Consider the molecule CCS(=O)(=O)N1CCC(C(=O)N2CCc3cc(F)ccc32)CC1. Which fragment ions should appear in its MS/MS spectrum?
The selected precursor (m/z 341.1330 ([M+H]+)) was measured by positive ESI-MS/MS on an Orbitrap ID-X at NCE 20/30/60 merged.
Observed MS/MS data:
176.074 100 C7H14NO2S+
84.081 59 C5H10N+
204.069 32 C8H14NO3S+
122.027 23 C3H8NO2S+
138.071 18 C8H9FN+
137.064 9
82.065 9 C5H8N+
112.076 8 C6H10NO+
